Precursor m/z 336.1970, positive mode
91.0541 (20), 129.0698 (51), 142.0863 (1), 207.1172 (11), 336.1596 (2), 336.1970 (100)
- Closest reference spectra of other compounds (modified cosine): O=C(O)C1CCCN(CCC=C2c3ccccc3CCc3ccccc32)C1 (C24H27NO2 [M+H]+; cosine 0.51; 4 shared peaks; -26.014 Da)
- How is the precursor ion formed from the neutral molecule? [M+H]+
- What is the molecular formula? C22H25NO2
- Structure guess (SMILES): c1cccc(C(=CCCN2CCCC(C(=O)O)C2)c2ccccc2)c1
- Instrument: Orbitrap ID-X
- Which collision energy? 20% (normalized)
